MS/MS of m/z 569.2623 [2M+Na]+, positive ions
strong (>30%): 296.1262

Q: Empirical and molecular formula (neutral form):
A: C16H19NO3
Q: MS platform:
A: Bruker timsTOF Pro 2
Q: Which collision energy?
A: stepped 20/40/60 eV
Q: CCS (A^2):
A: 224.3
